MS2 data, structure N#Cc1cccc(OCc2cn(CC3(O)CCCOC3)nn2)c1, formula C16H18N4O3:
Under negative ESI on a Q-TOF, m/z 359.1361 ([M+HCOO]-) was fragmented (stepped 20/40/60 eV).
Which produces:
S (> 30 %): 118.029, 145.041, 359.136. M (5–30 %): 151.085, 223.108, 291.096. W (≤ 5 %): 90.035, 107.061.
